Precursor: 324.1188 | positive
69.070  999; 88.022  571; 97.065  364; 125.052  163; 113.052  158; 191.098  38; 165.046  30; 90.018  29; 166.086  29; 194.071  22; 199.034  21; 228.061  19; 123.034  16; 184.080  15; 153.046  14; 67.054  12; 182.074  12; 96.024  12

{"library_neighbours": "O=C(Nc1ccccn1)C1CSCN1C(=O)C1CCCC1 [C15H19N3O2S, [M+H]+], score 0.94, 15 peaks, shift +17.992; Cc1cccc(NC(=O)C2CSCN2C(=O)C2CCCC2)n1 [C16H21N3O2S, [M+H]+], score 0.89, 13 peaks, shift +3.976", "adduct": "[M+H]+", "formula": "C15H18FN3O2S", "fragments": "165.046 C8H6FN2O+; 125.052 C6H6FN2+; 113.052 C5H6FN2+; 97.065 C6H9O+; 88.022 C3H6NS+; 69.070 C5H9+", "rdbe": "8", "groups": "amide, thioether, pyridine, aryl fluoride", "smiles": "O=C(Nc1ccc(F)cn1)C1CSCN1C(=O)C1CCCC1", "instrument": "Bruker timsTOF Pro 2", "collision_energy": "40 eV", "ccs": "174.2"}
